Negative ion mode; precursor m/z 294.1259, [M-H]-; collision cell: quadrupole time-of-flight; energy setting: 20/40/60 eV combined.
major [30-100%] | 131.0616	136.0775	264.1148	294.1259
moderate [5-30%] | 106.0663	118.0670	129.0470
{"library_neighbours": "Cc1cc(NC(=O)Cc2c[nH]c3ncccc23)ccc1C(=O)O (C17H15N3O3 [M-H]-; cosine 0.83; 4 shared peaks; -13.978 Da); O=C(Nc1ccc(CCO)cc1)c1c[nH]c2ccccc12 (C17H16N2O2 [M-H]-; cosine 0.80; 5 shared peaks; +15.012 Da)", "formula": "C17H17N3O2", "neutral_losses": "CH2O (formaldehyde) to 264.1148", "groups": "amide, alcohol, benzene ring, pyridine", "smiles": "O=C(Cc1c[nH]c2ncccc12)Nc1ccc(CCO)cc1"}
